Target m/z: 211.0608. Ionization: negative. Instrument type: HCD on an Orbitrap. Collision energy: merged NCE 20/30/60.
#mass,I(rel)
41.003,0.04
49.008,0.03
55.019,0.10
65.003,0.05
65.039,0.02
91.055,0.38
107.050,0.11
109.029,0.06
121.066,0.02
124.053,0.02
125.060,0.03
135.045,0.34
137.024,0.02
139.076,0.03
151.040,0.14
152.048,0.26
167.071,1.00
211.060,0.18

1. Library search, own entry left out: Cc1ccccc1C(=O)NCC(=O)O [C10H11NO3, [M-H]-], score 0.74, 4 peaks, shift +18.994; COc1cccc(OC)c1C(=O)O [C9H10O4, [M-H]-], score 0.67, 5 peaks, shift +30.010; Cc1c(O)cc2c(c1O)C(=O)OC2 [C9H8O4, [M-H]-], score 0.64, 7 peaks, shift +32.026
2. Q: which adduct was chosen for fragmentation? [M-H]-
3. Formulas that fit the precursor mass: C8H14F2O2S (-0.9 ppm), C10H12O5 (-1.9 ppm), C6H8F4N4 (-2.0 ppm); 5 CHNOPSFCl formulas within 5 ppm
4. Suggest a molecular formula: C10H12O5
5. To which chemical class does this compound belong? Organoheterocyclic compounds > Pyrans > Pyranones and derivatives
6. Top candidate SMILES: COc1cc(C(C)CC(=O)O)oc(=O)c1
7. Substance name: 3-(4-methoxy-6-oxopyran-2-yl)butanoic acid
